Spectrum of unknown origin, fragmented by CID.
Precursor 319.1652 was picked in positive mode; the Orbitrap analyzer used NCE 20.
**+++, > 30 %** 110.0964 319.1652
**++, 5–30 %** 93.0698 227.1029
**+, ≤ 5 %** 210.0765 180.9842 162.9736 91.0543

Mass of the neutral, [M+H]+ basis: 319.1652 - 1.0073 = 318.1579 Da
Formula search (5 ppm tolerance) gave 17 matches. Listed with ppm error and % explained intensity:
C17H22N2O4 -0.1 ppm, 96%
C10H22N8O2S -2.3 ppm, 96%
C12H23ClN6O2 +2.6 ppm, 96%
Tied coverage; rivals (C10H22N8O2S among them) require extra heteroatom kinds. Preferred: C17H22N2O4, -0.1 ppm, RDBE 8.
Which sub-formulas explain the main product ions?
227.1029 C10H15N2O4+, loss of C7H8
210.0765 C10H12NO4+, loss of C7H11N
110.0964 C7H12N+, loss of C10H11NO4
93.0698 C7H9+, loss of C10H14N2O4
Cleaved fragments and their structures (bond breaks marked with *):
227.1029 *N(*)C(=O)Nc1cc(OC)c(OC)c(OC)c1
210.0765 *C(=O)Nc1cc(OC)c(OC)c(OC)c1
110.0964 *N1C2C=CCC1CC2
93.0698 *C1C=CCC(*)CC1
Result: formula C17H22N2O4, SMILES COc1cc(NC(=O)N2C3C=CCC2CC3)cc(OC)c1OC
